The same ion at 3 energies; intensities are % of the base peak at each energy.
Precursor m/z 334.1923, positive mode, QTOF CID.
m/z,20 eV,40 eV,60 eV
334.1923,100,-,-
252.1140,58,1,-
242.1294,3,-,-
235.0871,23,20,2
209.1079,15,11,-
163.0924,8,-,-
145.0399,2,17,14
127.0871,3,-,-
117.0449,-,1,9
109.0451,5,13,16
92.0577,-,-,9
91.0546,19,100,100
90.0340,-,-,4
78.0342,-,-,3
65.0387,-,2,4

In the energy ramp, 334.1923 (C21H24N3O+) starts as the base peak and 91.0546 (C7H7+) ends as it.
Adduct	[M+H]+
Formula	C21H23N3O
Smiles	O=C(c1cn2ccccc2n1)N(Cc1ccccc1)C1CCCCC1
